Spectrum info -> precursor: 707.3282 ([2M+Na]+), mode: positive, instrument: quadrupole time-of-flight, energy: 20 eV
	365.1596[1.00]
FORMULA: C18H22N4O3
FRAGMENTS: 365.1596 C18H22N4NaO3+
